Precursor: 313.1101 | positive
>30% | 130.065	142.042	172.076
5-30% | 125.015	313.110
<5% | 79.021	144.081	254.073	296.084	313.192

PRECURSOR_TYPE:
[M+H]+
Monoisotopic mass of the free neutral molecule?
312.1029
Molecular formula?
C18H17ClN2O
Which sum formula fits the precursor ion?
C18H18ClN2O+
Which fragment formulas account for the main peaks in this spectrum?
172.076 C11H10NO+, 142.042 C7H9ClN+, 130.065 C9H8N+
Which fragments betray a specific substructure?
125.015 = chlorobenzyl
Best-matching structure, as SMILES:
O=C(CCc1ccc2cc[nH]c2c1)NCc1cccc(Cl)c1
Name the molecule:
N-[(3-CHLOROPHENYL)METHYL]-3-(1H-INDOL-6-YL)PROPANAMIDE
Instrument:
Orbitrap ID-X
Energy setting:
NCE 20
